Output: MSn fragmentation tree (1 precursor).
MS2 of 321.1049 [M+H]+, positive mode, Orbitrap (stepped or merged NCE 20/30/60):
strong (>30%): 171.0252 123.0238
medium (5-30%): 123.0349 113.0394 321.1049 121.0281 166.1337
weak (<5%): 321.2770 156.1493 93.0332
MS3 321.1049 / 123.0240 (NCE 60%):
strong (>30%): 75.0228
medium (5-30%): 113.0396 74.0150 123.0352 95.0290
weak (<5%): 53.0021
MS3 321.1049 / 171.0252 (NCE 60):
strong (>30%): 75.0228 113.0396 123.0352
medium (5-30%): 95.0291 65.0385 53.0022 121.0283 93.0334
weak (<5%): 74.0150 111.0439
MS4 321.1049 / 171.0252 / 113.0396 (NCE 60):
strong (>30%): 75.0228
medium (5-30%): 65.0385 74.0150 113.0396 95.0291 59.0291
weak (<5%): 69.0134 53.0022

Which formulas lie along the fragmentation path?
C16H15F2N2O3+, minus C9H11FN2O2 gives C7H4FO+
C16H15F2N2O3+, minus C8H10N2O gives C8H5F2O2+
Formula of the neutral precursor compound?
C16H14F2N2O3
Can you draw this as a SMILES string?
CC1CN(C(=O)c2ccccc2OC(F)F)c2cccnc2O1
